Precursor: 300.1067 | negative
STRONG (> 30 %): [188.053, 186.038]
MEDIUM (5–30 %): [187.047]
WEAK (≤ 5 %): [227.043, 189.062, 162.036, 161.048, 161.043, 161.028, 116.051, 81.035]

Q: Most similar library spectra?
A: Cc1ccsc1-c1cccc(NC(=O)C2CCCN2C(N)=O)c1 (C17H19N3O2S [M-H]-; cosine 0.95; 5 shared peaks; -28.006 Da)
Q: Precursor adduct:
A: [M-H]-
Q: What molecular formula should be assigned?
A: C17H19NO2S
Q: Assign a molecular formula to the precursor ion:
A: C17H18NO2S-
Q: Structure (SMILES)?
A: Cc1ccsc1-c1cccc(NC(=O)C2CCOCC2)c1
Q: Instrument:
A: Bruker timsTOF Pro 2
Q: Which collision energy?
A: 60 eV
Q: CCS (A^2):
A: 178.7
